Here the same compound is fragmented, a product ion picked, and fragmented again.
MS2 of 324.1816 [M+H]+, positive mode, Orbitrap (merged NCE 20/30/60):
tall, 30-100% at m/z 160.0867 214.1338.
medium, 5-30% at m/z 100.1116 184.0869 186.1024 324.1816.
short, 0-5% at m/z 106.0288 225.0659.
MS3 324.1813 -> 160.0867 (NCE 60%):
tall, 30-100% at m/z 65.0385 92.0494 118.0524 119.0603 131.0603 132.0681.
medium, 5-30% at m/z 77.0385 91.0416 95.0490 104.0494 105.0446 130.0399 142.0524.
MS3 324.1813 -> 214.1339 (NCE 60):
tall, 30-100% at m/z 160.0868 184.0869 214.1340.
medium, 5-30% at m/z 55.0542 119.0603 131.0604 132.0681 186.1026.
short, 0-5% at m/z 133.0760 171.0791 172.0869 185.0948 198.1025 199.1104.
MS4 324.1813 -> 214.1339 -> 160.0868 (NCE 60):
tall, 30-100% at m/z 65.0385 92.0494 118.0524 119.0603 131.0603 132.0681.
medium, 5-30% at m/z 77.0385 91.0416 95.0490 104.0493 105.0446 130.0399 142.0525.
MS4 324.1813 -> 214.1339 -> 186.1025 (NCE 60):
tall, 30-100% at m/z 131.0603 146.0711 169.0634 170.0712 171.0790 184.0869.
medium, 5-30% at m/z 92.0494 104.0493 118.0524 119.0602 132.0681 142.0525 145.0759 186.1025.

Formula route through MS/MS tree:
C18H22N5O+ -(C9H12N2O)-> C9H10N3+
C18H22N5O+ -(C5H6N2O)-> C13H16N3+ -(C4H6)-> C9H10N3+
C18H22N5O+ -(C5H6N2O)-> C13H16N3+ -(C2H4)-> C11H12N3+
Deduce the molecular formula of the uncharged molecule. C18H21N5O. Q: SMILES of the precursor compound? Cc1ccc(OCC2CCN(c3nc4ccccc4n3C)C2)nn1. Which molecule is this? 1-methyl-2-(3-{[(6-methylpyridazin-3-yl)oxy]methyl}pyrrolidin-1-yl)-1H-1,3-benzodiazole.
